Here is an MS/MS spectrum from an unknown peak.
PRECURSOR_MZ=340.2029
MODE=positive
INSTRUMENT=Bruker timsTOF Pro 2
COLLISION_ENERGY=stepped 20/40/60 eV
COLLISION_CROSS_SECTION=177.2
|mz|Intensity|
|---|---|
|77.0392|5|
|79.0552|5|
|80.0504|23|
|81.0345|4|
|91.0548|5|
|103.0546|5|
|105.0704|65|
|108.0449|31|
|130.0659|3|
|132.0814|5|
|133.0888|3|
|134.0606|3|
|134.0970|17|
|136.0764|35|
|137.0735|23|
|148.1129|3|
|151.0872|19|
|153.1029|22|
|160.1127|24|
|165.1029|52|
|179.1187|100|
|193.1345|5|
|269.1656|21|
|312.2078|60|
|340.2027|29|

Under [M+H]+, neutral M equals 340.2029 - 1.0073 = 339.1956 Da.
29 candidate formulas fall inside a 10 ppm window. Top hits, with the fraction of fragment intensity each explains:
C17H26FN3O3 -0.6 ppm, 75%
C20H25N3O2 +2.8 ppm, 90%
C15H26ClN7 +5.3 ppm, 51%
C17H29N3O2S -7.1 ppm, 75%
C13H22FN9O +7.3 ppm, 79%
Highest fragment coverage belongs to C20H25N3O2, which deviates by +2.8 ppm and has RDBE 10.
Interpretation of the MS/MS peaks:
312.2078 C19H26N3O+, loss of carbon monoxide (CO)
179.1187 C10H15N2O+, loss of C10H11NO
165.1029 C9H13N2O+, loss of C11H13NO
160.1127 C11H14N+, loss of C9H12N2O2
137.0735 C7H9N2O+, loss of C13H17NO
136.0764 C8H10NO+, loss of C12H16N2O
108.0449 C6H6NO+, loss of C14H20N2O
105.0704 C8H9+, loss of C12H17N3O2
80.0504 C5H6N+, loss of C15H20N2O2
Explained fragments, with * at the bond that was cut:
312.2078 *NCCCN(Cc1cccc(OCC)n1)C(*)Cc1ccccc1
179.1187 *CCN(*)Cc1cccc(OCC)n1
165.1029 *CN(*)Cc1cccc(OCC)n1
137.0735 *CC1C(=O)NCCCN1C*
Taken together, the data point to 3-benzyl-4-[(6-ethoxypyridin-2-yl)methyl]-1,4-diazepan-2-one (C20H25N3O2; C1CCNC(=O)C(Cc2ccccc2)N1Cc1cccc(OCC)n1).
